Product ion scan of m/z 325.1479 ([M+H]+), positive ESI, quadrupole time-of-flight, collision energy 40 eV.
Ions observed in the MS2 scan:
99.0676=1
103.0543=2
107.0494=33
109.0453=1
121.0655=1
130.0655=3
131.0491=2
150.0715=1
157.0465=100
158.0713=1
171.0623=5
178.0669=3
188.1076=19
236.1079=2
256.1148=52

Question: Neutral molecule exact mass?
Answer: 324.1398
Question: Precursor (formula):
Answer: C15H19F2N4O2+
Question: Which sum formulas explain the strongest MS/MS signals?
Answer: 256.1148 C13H16F2NO2+; 188.1076 C12H14NO+; 171.0623 C9H9F2O+; 157.0465 C8H7F2O+; 130.0655 C9H8N+; 107.0494 C7H7O+
Question: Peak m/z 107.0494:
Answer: C7H7O+
Question: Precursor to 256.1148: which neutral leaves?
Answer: C2H3N3
Question: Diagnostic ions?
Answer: 107.0494 = hydroxybenzyl
Question: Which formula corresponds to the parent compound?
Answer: C15H18F2N4O2
Question: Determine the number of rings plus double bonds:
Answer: 8
Question: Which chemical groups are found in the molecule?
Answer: amide; benzene ring
Question: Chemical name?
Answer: 3-[4-(difluoromethoxy)phenyl]-N-[1-(1H-1,2,4-triazol-1-yl)propan-2-yl]propanamide
Question: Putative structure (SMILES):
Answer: CC(Cn1cncn1)NC(=O)CCc1ccc(OC(F)F)cc1
